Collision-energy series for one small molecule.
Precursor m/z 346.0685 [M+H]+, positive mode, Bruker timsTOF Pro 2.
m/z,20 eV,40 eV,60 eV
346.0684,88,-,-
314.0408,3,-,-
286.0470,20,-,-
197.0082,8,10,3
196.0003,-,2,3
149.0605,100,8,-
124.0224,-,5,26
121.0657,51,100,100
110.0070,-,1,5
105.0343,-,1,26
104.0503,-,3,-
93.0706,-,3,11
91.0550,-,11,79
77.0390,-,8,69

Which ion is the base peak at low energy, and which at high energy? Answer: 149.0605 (C9H9O2+) and 121.0657 (C8H9O+), respectively.
Predicted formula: C16H15N3O2S2
Write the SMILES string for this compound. COC(=O)C(Sc1nnc(-c2cccs2)n1C)c1ccccc1
Library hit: methyl 2-{[4-methyl-5-(thiophen-2-yl)-4H-1,2,4-triazol-3-yl]sulfanyl}-2-phenylacetate
